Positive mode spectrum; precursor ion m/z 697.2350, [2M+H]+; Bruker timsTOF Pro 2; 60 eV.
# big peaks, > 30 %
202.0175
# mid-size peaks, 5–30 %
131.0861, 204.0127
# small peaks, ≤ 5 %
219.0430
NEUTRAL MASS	348.1144
FORMULA	C17H20N2O4S
PRECURSOR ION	C34H41N4O8S2+
GROUPS	amide, sulfonamide, benzene ring, furan
SMILES	CNS(=O)(=O)c1cc(C(=O)NCC2(c3ccccc3)CC2)c(C)o1
